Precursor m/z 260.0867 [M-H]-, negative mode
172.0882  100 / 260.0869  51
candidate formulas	C13H15N3OS (+1.5 ppm), C11H17FNO3P (+3.7 ppm), C14H16NO2P (+8.1 ppm), C15H13F2NO (-9.7 ppm); 23 CHNOPSFCl formulas within 10 ppm
formula	C13H15N3OS
groups	amide; thioether; benzene ring; pyrazole
smiles	CSCC(=O)Nc1cc(C)nn1-c1ccccc1
instrument	Bruker timsTOF Pro 2
collision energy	20 eV
ccs	162.1
